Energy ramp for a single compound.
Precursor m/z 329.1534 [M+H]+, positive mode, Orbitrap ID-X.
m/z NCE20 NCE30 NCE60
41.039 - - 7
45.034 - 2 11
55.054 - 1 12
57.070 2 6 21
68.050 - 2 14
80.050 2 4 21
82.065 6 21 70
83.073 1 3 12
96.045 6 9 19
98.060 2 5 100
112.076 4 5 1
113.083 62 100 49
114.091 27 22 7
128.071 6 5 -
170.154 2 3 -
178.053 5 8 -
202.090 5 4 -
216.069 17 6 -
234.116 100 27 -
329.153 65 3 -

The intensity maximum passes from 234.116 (C10H20NO3S+) at low energy to 98.060 (C5H8NO+) at high energy.
Q: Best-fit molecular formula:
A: C15H24N2O4S
Q: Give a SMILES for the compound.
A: COC1CC(COc2cccnc2)N(S(=O)(=O)CC(C)C)C1
